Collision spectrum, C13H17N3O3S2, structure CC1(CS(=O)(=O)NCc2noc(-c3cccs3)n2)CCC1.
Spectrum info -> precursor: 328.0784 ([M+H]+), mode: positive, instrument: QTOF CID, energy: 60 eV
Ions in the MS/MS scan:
below 5%	138.013	110.007	81.070
5-30%	135.015	83.087
above 30% of base peak	110.991
Collision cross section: 173.8
